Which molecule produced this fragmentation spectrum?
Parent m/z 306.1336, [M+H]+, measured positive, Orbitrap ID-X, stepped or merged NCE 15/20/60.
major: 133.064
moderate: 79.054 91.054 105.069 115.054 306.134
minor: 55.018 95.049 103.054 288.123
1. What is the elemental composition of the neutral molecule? C16H19NO5
2. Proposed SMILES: O=C(O)CC1COCCN1C(=O)C1OCCc2ccccc21
